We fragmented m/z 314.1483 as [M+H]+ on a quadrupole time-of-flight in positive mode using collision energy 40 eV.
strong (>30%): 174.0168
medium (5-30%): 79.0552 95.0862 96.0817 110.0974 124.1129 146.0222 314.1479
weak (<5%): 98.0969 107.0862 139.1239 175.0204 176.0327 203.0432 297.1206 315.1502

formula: C15H18F3N3O
smiles: O=C(c1cnccc1C(F)(F)F)N1CCC2(CCCNC2)C1
